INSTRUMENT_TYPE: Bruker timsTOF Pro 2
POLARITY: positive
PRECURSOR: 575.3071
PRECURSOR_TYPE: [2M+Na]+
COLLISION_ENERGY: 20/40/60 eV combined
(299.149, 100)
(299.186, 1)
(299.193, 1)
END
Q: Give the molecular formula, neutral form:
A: C14H20N4O2
